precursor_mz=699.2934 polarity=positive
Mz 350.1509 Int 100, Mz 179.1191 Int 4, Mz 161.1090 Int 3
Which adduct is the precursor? [2M+H]+. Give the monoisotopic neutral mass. 349.1426. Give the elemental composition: C20H19N3O3. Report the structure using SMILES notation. CC(=O)NCC(NC(=O)c1c[nH]c(=O)c2ccccc12)c1ccccc1. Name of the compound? N-{2-[(1-oxo-1,2-dihydroisoquinolin-4-yl)formamido]-2-phenylethyl}acetamide. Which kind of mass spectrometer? Bruker timsTOF Pro 2. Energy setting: 20 eV. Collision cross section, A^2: 256.8.
